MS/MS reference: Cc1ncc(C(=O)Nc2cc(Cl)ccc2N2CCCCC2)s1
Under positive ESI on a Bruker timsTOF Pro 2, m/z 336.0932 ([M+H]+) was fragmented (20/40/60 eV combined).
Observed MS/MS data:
98.0066(83)
126.0015(64)
153.0218(2)
205.0533(13)
209.0844(8)
318.0835(4)
336.0950(100)
